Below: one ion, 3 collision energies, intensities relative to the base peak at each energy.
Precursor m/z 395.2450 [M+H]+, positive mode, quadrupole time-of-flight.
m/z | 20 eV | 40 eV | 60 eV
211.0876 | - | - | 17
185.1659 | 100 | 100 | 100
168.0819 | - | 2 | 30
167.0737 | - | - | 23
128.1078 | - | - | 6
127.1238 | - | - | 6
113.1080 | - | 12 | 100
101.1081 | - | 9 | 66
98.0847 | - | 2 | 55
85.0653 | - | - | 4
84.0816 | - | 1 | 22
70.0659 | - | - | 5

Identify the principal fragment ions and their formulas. 211.0876 C13H11N2O+, 185.1659 C10H21N2O+, 168.0819 C12H10N+, 167.0737 C12H9N+, 113.1080 C6H13N2+, 101.1081 C5H13N2+, 98.0847 C5H10N2+, 84.0816 C5H10N+
Suggest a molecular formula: C23H30N4O2
Structure, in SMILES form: CC1CN(C2CCOCC2)CCN1C(=O)NCc1cccc(-c2cccnc2)c1
